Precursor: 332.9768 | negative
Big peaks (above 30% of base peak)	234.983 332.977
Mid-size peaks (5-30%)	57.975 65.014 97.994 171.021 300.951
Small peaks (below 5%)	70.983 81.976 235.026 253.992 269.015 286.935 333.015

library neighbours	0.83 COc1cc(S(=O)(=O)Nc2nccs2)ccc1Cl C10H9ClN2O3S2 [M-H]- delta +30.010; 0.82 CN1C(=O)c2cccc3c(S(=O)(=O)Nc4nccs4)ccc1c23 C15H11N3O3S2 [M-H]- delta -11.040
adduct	[M-H]-
formula	C11H11ClN2O4S2
fragments	300.951 C10H6ClN2O3S2-; 234.983 C8H8ClO4S-; 171.021 C8H8ClO2-; 97.994 C3H2N2S-
groups	methoxy, sulfonamide, benzene ring, thiazole, aryl chloride
smiles	COc1cc(S(=O)(=O)Nc2nccs2)c(OC)cc1Cl
instrument	Orbitrap ID-X, MSn scans merged into one pseudo-MS2
collision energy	stepped or merged NCE 20/30/40/60
